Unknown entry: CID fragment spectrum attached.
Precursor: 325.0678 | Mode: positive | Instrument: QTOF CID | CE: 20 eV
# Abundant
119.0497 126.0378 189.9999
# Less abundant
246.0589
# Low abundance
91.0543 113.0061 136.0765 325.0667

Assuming [M+H]+, what neutral mass results? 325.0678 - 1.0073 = 324.0605 Da.
Q: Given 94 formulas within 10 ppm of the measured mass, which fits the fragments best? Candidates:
C10H13FN2O9 0.0 ppm, 100%
C14H16N2O3S2 +0.9 ppm, 100%
C13H12N2O8 +3.6 ppm, 100%
C13H12N2O8 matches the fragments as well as C14H16N2O3S2; still, the formula is C14H16N2O3S2 (+0.9 ppm, RDBE 8).
Working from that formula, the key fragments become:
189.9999 C6H8NO2S2+, loss of C8H9NO
136.0765 C8H10NO+, loss of C6H7NO2S2
119.0497 C8H7O+, loss of C6H10N2O2S2
91.0543 C7H7+, loss of C7H10N2O3S2
Our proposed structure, S(=O)(=O)(NC)c1ccc(CNC(=O)c2ccccc2C)s1, matches the formula C14H16N2O3S2.
